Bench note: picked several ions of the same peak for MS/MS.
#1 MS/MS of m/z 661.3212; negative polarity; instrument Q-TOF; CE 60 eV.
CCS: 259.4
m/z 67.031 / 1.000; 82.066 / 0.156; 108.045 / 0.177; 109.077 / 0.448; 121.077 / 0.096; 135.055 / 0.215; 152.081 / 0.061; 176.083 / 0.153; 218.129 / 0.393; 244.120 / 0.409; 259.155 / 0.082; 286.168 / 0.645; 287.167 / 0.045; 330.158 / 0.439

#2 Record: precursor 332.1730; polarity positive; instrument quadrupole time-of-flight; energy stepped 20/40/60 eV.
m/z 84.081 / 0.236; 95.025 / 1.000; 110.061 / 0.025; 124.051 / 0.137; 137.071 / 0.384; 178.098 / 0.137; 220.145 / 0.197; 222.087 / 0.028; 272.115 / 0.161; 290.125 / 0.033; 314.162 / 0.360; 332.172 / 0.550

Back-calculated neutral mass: 331.1642 from 661.3212 as [2M-H]-; 331.1657 from 332.1730 as [M+H]+.
FORMULA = C16H21N5O3
FRAGMENTS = from the [M+H]+ precursor, 314.162 C16H20N5O2+, 220.145 C12H18N3O+, 137.071 C7H9N2O+, 95.025 C4H3N2O+, 84.081 C5H10N+
SMILES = CCCn1nccc1C(=O)N1CCC(n2cc(C(=O)O)cn2)CC1
